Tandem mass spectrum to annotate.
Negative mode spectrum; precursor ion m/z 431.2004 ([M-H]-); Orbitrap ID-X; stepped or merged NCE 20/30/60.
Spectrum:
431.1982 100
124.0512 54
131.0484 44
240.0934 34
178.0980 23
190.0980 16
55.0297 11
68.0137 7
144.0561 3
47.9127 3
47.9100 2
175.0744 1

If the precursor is [M-H]-, then M = 431.2004 + 1.0073 = 432.2077 Da.
formula_candidates=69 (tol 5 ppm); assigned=C24H25FN6O; error=+0.7 ppm; rdbe=15
Proposed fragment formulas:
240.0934 C14H11FN3-, loss of C10H13N3O
190.0980 C10H12N3O-, loss of C14H12FN3
178.0980 C9H12N3O-, loss of C15H12FN3
124.0512 C5H6N3O-, loss of C19H18FN3
Explained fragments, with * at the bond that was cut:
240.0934 *N(*)c1nc2ccccc2n1Cc1ccc(F)cc1
190.0980 *CCC(CC*)N(C)c1nccc(=O)[nH]1
124.0512 *N(C)c1nccc(=O)[nH]1
These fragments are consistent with Mizolastine, C24H25FN6O (CN(c1nccc(=O)[nH]1)C1CCN(c2nc3ccccc3n2Cc2ccc(F)cc2)CC1).
Remember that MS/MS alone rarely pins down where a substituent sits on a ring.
